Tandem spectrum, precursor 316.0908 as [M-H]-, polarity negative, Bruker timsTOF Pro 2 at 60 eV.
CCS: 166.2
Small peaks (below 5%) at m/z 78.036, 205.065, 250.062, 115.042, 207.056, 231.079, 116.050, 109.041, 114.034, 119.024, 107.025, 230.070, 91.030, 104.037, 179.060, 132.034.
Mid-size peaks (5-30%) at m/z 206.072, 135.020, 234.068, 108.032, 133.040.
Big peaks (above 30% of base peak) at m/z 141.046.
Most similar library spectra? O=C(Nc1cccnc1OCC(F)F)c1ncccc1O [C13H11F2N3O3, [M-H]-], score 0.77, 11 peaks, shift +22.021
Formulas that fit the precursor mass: C16H13F2N3O2 (+1.6 ppm), C14H18F2NO3P (-3.7 ppm), C11H22ClFNO4P (+6.9 ppm), C11H19F3NO4P (-7.3 ppm), C14H12F5N3 (+9.3 ppm); 55 CHNOPSFCl formulas within 10 ppm
Best-fit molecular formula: C16H13F2N3O2
Predicted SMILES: O=C(Nc1cccnc1OCC(F)F)c1cccc2cc[nH]c12
